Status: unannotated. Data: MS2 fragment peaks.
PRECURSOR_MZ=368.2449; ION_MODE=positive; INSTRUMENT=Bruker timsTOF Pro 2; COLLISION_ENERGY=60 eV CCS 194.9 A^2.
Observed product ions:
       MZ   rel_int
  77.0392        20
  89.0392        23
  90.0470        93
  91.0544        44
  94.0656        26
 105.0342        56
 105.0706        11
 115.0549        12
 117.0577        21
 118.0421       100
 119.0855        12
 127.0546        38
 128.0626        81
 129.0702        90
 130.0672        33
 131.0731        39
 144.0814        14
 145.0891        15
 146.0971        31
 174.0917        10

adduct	[M+H]+
neutral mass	367.2372
diagnostic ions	105.0342 = benzoyl; 91.0544 = benzyl/tropylium
formula	C21H29N5O
rdbe	10
groups	amide, tertiary amine, benzene ring
smiles	CC(C)(C)n1cc(CN(Cc2ccc(C(=O)NC3CC3)cc2)C2CC2)nn1
